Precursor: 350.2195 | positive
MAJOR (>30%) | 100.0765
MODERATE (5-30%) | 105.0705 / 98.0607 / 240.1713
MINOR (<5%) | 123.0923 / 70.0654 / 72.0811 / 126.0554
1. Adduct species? [M+H]+
2. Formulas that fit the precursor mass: C17H27N5O3 (+2.4 ppm), C15H24FN9 (-4.7 ppm), C12H27F4N5O2 (+6.1 ppm), C17H30ClF2N3 (+7.4 ppm); 19 CHNOPSFCl formulas within 10 ppm
3. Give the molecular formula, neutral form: C17H27N5O3
4. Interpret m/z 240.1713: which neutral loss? C5H6N2O
5. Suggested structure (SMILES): CC(c1nc(C2CC2)no1)N1CCN(C(=O)CN2CCOCC2)CC1
6. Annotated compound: 1-{4-[1-(3-cyclopropyl-1,2,4-oxadiazol-5-yl)ethyl]piperazin-1-yl}-2-(morpholin-4-yl)ethan-1-one
7. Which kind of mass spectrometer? Bruker timsTOF Pro 2
8. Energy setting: 40 eV
9. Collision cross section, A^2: 185.0
